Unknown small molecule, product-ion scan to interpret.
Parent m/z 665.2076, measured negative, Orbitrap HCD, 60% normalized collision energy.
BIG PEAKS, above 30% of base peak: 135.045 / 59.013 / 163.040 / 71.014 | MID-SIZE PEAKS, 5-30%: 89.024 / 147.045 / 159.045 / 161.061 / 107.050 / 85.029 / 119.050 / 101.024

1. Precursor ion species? [M+HCOO]-
2. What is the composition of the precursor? C31H37O16-
3. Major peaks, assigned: 163.040 C9H7O3-, 135.045 C8H7O2-, 59.013 C2H3O2-
4. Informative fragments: 59.013 = acetate or sugar cross-ring ion
5. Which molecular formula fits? C30H36O14
6. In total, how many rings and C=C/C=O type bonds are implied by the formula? 13
7. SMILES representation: CC1=CC(=O)C2(OC3OC(C)C(O)C(OC(=O)C=Cc4ccccc4)C3O)C=COC(OC3OC(CO)C(O)C(O)C3O)C12
